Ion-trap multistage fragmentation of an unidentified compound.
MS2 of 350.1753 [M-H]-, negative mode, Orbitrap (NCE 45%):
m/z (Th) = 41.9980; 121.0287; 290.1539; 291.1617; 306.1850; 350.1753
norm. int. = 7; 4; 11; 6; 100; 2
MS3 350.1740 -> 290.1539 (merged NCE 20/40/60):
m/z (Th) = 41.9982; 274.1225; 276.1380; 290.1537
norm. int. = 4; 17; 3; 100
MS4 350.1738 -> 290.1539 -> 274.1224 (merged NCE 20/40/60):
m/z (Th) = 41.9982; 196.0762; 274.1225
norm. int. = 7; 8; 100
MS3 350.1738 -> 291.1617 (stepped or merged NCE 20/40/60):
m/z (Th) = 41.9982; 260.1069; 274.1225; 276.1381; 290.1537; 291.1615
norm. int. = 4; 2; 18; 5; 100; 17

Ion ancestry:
C22H24NO3- -(C2H4O2)-> C20H20NO- -(CH4)-> C19H16NO-
C22H24NO3- -(C2H3O2)-> C20H21NO-
- So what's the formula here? C22H25NO3
- Class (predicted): Benzenoids > Tetralins
- Suggested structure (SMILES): CC1(C)CCC(C)(C)c2cc(NC(=O)c3ccc(C(=O)O)cc3)ccc21
- What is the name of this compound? Tamibarotene
